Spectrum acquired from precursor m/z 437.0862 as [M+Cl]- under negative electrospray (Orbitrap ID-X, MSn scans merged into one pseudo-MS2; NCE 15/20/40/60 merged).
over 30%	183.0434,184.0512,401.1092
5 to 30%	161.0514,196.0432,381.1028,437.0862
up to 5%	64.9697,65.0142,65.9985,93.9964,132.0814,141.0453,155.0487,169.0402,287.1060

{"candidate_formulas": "C19H19FN4O3S (+1.5 ppm), C14H14F4N8O2 (-2.0 ppm), C15H27FO7S2 (-3.5 ppm); 94 CHNOPSFCl formulas within 5 ppm", "formula": "C19H19FN4O3S", "fragments": "401.1092 C19H18FN4O3S-, 381.1028 C19H17N4O3S-, 196.0432 C9H10NO2S-, 184.0512 C10H6N3O-, 132.0814 C9H10N-, 93.9964 CH4NO2S-", "neutral_losses": "ClH (hydrogen chloride) to 401.1092", "rdbe": "12", "smiles": "c1ccc(F)c(-c2[nH]ncc2C(=O)NC(C)c2cccc(S(=O)(=O)NC)c2)c1"}
